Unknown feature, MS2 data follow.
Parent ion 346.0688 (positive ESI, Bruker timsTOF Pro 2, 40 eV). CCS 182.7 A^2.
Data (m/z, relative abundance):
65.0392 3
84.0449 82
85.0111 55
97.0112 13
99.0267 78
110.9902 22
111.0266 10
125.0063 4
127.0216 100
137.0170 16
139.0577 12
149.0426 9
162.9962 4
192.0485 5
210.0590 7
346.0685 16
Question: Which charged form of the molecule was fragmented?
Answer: [M+H]+
Question: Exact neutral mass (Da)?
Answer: 345.0606
Question: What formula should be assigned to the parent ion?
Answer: C16H16N3O2S2+
Question: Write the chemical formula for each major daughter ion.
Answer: 127.0216 C6H7OS+, 99.0267 C5H7S+, 84.0449 C4H6NO+
Question: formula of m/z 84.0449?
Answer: C4H6NO+
Question: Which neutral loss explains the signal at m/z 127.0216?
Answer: C10H9N3OS
Question: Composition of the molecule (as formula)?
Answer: C16H15N3O2S2
Question: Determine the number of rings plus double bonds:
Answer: 11
Question: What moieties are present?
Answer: amide; pyridine; morpholine; thiophene; thiazole
Question: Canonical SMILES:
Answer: CC1CN(C(=O)c2nc3cccnc3s2)CC(c2ccsc2)O1
